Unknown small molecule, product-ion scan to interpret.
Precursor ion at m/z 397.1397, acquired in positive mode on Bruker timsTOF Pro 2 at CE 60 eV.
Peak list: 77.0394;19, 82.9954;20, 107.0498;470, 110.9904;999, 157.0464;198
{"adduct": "[M+H]+", "neutral_mass": "396.1319", "precursor_ion": "C19H23F2N2O3S+", "fragments": "157.0464 C8H7F2O+; 110.9904 C5H3OS+", "formula": "C19H22F2N2O3S", "rdbe": "9", "groups": "amide, benzene ring, thiophene", "smiles": "CC(C)C(NC(=O)c1cccs1)C(=O)N(C)Cc1ccc(OC(F)F)cc1"}
